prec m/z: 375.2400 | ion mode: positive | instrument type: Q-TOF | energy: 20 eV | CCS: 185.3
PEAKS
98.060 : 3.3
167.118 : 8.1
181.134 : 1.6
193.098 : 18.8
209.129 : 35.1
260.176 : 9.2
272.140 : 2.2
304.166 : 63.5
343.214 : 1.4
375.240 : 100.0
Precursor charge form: [M+H]+
Candidate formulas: C15H33F3N4OS (0.0 ppm), C20H30N4O3 (+2.5 ppm), C15H31ClN8O (+4.8 ppm), C18H29F3N4O (+9.0 ppm); 32 CHNOPSFCl formulas within 10 ppm
Predicted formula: C20H30N4O3
Which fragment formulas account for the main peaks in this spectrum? 304.166 C16H22N3O3+, 260.176 C15H22N3O+, 209.129 C11H17N2O2+, 193.098 C10H13N2O2+, 167.118 C9H15N2O+
Predicted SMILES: COCCN(Cc1ccccn1)C(=O)C1CCN(C(=O)N2CCCC2)CC1
